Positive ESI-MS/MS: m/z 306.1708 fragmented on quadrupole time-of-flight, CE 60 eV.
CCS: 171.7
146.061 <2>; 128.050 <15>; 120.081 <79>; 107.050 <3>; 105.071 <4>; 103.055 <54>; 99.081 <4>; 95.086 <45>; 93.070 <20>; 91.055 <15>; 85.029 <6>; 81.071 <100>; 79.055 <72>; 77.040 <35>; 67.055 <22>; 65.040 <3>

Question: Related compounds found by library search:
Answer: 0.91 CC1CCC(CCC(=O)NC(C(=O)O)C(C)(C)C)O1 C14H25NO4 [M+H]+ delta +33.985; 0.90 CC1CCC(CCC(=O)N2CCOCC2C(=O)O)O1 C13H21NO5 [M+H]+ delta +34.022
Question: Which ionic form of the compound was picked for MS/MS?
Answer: [M+H]+
Question: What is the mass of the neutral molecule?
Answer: 305.1627
Question: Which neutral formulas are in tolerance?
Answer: C10H23N7O2S (+0.4 ppm), C17H23NO4 (+2.7 ppm), C12H23F4NO3 (+6.9 ppm); 18 CHNOPSFCl formulas within 10 ppm
Question: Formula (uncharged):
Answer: C17H23NO4
Question: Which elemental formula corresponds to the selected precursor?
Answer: C17H24NO4+
Question: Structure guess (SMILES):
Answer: c1cccc(CC(NC(=O)CCC2CCC(C)O2)C(=O)O)c1
